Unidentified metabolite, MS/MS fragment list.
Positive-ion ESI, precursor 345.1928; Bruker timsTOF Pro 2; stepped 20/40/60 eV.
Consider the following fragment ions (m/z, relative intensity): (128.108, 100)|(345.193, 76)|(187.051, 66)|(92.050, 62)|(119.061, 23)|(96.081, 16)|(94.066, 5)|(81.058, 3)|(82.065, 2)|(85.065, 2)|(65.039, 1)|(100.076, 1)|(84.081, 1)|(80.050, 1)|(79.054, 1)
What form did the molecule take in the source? [M+H]+
Precursor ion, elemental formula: C18H25N4O3+
What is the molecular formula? C18H24N4O3
How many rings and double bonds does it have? 9
Candidate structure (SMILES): c1(C)ccn2c(=O)c(C(=O)N(C)CC3CC(OC)CN3C)cnc2c1
